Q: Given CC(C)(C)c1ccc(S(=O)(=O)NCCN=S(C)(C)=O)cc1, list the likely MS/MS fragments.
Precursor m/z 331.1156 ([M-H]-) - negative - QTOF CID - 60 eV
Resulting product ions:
75.987 11
92.016 2
133.101 88
149.096 18
196.041 3
197.064 100
212.074 6
Ion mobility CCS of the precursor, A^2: 185.5
